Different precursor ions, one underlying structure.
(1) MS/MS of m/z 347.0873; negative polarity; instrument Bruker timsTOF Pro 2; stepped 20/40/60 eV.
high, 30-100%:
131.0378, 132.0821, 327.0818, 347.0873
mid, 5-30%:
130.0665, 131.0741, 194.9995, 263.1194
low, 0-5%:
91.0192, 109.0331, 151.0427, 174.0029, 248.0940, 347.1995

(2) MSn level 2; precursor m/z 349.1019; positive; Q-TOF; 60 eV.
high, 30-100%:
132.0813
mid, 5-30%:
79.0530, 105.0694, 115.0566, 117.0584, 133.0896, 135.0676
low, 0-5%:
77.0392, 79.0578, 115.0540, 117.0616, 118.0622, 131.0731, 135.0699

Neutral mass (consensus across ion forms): 348.0946 from 347.0873 as [M-H]-, 348.0946 from 349.1019 as [M+H]+
Formula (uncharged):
C17H17FN2O3S
Major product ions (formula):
from the [M+H]+ precursor, 135.0676 C8H9NO+, 132.0813 C9H10N+, 131.0731 C9H9N+, 115.0540 C9H7+, 105.0694 C8H9+
Structure, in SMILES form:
CC(=O)Nc1cc(S(=O)(=O)Nc2ccc3c(c2)CCC3)ccc1F
